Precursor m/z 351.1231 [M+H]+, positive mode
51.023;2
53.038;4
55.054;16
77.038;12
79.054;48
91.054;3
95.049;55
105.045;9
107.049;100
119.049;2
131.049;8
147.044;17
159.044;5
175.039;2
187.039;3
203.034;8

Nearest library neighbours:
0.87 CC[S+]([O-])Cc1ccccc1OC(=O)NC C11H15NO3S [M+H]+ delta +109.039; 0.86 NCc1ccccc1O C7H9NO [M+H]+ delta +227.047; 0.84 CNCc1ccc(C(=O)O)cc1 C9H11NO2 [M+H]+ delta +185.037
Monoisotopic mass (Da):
350.1154
Formulas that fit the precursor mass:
C12H20F2N6S2 (-0.2 ppm), C21H18O5 (+1.1 ppm), C9H25Cl2N6O2P (+1.3 ppm), C8H21Cl2FN8O2 (+2.8 ppm), C11H24FO9P (+4.6 ppm); 48 CHNOPSFCl formulas within 5 ppm
Suggest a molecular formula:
C21H18O5
Which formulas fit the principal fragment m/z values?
203.034 C11H7O4+; 159.044 C10H7O2+; 107.049 C7H7O+; 95.049 C6H7O+; 79.054 C6H7+; 77.038 C6H5+; 55.054 C4H7+; 53.038 C4H5+
Any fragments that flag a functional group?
77.038 = phenyl
Identified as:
5-(4-Phenoxybutoxy)psoralen
Deduced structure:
O=c1ccc2c(OCCCCOc3ccccc3)c3ccoc3cc2o1
Instrument:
Orbitrap ID-X
CE:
NCE 60%
